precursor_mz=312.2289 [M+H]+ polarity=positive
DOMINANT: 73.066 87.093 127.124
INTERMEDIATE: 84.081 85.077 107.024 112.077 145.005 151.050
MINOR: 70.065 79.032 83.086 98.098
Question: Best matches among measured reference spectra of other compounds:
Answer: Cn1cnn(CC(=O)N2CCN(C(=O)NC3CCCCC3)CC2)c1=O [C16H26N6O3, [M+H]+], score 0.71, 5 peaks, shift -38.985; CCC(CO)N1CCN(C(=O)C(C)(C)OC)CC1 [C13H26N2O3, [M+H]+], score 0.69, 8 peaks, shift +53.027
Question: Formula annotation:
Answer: C16H29N3O3
Question: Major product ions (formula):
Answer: 151.050 C7H7N2O2+, 127.124 C7H15N2+, 112.077 C6H10NO+, 107.024 C5H3N2O+, 87.093 C4H11N2+, 85.077 C4H9N2+, 84.081 C5H10N+, 73.066 C4H9O+
Question: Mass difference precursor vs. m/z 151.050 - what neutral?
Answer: C9H23NO
Question: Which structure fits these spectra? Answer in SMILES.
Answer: COC(C)(C)C(=O)N1CCN(C(=O)NC2CCCCC2)CC1
Question: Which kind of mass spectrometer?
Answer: Bruker timsTOF Pro 2
Question: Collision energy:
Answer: 60 eV
Question: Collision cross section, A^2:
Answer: 174.4
